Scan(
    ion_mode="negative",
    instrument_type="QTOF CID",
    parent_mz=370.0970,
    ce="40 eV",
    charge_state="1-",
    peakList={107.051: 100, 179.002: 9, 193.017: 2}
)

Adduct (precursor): [M-H]-
Exact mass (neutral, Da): 371.1037
Formula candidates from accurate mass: C19H18ClN3O3 (+1.6 ppm), C11H23Cl2N7OS (-5.1 ppm), C16H22ClN3O3S (-7.4 ppm); 114 CHNOPSFCl formulas within 10 ppm
Which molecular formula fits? C19H18ClN3O3
What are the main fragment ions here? 179.002 C8H4ClN2O-, 107.051 C7H7O-
Unsaturation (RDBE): 12
Q: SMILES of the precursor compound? Cc1cccc(OCCNC(=O)Cn2cnc3ccc(Cl)cc3c2=O)c1
